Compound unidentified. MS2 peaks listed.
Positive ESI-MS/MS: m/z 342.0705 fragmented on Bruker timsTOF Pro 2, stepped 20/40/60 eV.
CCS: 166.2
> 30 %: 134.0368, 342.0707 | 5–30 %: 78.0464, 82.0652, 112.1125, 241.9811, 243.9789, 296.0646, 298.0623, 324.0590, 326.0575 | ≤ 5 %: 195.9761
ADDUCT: [M+H]+
NEUTRAL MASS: 341.0627
FORMULA: C15H20BrNO3
SMILES: CCC1(O)CCN(C(C(=O)O)c2ccccc2Br)CC1
